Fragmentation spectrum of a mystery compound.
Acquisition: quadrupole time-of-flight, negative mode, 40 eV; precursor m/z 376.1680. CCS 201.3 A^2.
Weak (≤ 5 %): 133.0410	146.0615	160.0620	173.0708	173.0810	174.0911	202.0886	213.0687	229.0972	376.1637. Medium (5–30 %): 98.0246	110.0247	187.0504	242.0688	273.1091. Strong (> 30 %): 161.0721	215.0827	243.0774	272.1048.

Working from [M-H]-: M = 376.1680 + 1.0073 = 377.1753 Da.
With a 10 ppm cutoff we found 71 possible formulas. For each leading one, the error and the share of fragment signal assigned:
C19H24FN3O4 +0.5 ppm, 100%
C15H23N9OS +1.7 ppm, 100%
C22H23N3O3 +3.5 ppm, 100%
C19H27N3O3S -5.4 ppm, 100%
Coverage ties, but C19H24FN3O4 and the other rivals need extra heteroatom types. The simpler C22H23N3O3 is right (+3.5 ppm; RDBE 13).
The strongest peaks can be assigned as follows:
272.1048 C14H14N3O3-, loss of C8H8
243.0774 C13H11N2O3-, loss of C9H11N
215.0827 C12H11N2O2-, loss of C10H11NO
187.0504 C10H7N2O2-, loss of C12H15NO
161.0721 C9H9N2O-, loss of C13H13NO2
110.0247 C5H4NO2-, loss of C17H18N2O
98.0246 C4H4NO2-, loss of C18H18N2O
Q: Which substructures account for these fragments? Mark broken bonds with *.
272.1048 *N1CC(C(=O)Nc2ccc3c(c2)CCC(=O)N3)CC1=O
243.0774 *C(=O)CC(*)C(=O)Nc1ccc2c(c1)CCC(=O)N2
187.0504 *C(=O)Nc1ccc2c(c1)CCC(=O)N2
161.0721 *Nc1ccc2c(c1)CCC(=O)N2
These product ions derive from c1ccccc1CCN1CC(C(=O)Nc2ccc3c(c2)CCC(=O)N3)CC1=O, molecular formula C22H23N3O3.
